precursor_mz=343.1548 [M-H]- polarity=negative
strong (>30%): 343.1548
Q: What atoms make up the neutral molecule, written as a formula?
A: C20H24O5
Q: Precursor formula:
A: C20H23O5-
Q: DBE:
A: 9
Q: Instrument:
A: Orbitrap ID-X
Q: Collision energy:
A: NCE 20%
